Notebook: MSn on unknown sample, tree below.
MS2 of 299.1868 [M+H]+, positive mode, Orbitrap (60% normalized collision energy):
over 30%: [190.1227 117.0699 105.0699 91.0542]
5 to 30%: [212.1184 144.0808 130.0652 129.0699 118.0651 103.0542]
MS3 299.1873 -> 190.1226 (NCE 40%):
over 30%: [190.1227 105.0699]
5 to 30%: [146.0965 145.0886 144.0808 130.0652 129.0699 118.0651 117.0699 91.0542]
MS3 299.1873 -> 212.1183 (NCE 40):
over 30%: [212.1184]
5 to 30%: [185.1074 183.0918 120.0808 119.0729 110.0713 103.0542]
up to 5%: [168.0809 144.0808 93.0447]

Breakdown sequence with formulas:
C17H23N4O+ -(C5H7N3)-> C12H16NO+
C17H23N4O+ -(C4H9NO)-> C13H14N3+
Question: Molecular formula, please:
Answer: C17H22N4O
Question: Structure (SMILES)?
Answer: Cc1cc(NC(CN2CCOCC2)c2ccccc2)ncn1
